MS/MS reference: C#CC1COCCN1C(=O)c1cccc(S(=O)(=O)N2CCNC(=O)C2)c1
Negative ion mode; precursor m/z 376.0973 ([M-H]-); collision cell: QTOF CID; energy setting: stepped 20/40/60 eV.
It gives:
High (> 30 %): 141.002, 283.040, 278.049 | Mid (5–30 %): 163.018, 121.029, 376.097, 99.056, 77.040
Collision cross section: 186.3
